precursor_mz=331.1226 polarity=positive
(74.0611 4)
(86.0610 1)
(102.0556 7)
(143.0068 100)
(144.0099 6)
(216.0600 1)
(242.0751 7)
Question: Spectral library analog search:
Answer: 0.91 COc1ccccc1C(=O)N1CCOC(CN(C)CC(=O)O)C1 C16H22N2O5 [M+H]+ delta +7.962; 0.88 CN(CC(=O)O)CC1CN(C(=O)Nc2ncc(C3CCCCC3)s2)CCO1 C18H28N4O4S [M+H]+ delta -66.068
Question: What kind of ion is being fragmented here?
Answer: [M+H]+
Question: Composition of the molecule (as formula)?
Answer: C15H20ClFN2O3
Question: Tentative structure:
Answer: CN(CC(=O)O)CC1CN(Cc2ccc(Cl)c(F)c2)CCO1
Question: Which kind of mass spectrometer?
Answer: Bruker timsTOF Pro 2
Question: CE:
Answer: 40 eV
Question: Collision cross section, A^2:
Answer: 167.5
